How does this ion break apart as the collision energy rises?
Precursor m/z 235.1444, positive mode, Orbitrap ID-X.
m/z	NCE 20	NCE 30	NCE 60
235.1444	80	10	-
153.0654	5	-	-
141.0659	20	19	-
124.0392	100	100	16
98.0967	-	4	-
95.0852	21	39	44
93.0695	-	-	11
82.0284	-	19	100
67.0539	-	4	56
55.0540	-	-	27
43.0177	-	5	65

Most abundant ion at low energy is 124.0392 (C6H6NO2+); at high energy it is 82.0284 (C4H4NO+).
What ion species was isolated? [M+H-H2O]+. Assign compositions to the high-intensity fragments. 141.0659 C6H9N2O2+; 124.0392 C6H6NO2+; 95.0852 C7H11+; 93.0695 C7H9+; 82.0284 C4H4NO+; 67.0539 C5H7+; 55.0540 C4H7+; 43.0177 C2H3O+. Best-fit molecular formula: C13H20N2O3. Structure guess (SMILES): c1(C)noc(C)c1C(=O)NCC1(CO)CCCC1.
